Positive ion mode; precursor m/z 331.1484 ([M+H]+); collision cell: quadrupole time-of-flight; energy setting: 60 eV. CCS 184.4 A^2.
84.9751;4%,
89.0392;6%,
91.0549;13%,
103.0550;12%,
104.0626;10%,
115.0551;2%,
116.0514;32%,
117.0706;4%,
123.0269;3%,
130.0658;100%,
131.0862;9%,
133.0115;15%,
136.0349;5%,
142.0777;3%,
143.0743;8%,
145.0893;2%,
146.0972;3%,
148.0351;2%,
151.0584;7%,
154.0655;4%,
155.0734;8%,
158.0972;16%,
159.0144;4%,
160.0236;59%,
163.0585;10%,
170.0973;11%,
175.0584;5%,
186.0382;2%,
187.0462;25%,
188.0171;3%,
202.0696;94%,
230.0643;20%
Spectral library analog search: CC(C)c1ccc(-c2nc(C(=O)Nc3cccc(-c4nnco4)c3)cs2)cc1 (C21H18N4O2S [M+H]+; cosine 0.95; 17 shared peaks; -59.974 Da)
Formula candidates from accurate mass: C26H18 (+0.8 ppm), C18H22N2O2S (+2.8 ppm), C15H26N2O2S2 (-7.4 ppm), C12H27ClN2O4S (+9.4 ppm); 59 CHNOPSFCl formulas within 10 ppm
Deduce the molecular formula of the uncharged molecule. C18H22N2O2S
What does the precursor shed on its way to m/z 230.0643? C5H11NO
What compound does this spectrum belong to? 2-methyl-4-{2-[4-(propan-2-yl)phenyl]-1,3-thiazole-4-carbonyl}morpholine
Which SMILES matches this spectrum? C(=O)(c1csc(-c2ccc(C(C)C)cc2)n1)N1CCOC(C)C1
